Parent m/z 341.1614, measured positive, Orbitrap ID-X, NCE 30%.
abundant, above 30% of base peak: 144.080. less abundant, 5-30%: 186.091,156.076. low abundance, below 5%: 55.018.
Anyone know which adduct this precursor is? [M+H]+. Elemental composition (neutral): C18H20N4O3. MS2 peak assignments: 186.091 C12H12NO+, 156.076 C6H10N3O2+, 144.080 C10H10N+, 55.018 C3H3O+. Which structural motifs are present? amide, imide, urea, benzene ring, indole, piperazine. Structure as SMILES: Cc1ccc2[nH]cc(CCC(=O)N3CCN4C(=O)NC(=O)C4C3)c2c1.
